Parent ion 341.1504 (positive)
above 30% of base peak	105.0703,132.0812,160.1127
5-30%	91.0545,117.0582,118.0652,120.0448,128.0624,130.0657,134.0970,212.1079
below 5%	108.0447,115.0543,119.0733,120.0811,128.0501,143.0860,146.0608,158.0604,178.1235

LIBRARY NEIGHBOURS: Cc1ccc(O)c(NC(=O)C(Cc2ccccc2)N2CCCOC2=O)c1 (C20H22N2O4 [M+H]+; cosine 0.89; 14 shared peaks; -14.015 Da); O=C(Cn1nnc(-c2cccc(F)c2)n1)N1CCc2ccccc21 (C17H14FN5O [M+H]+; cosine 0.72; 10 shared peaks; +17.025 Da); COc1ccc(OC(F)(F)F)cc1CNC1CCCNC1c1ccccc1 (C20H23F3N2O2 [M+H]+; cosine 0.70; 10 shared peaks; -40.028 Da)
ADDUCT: [M+H]+
FORMULA: C19H20N2O4
FRAGMENTS: 160.1127 C11H14N+; 132.0812 C9H10N+; 105.0703 C8H9+
SMILES: c1(CC(C(=O)Nc2ccccc2O)N2CCCOC2=O)ccccc1
NAME: N-(2-hydroxyphenyl)-2-(2-oxo-1,3-oxazinan-3-yl)-3-phenylpropanamide
INSTRUMENT: Bruker timsTOF Pro 2
COLLISION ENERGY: 40 eV
CCS: 176.4
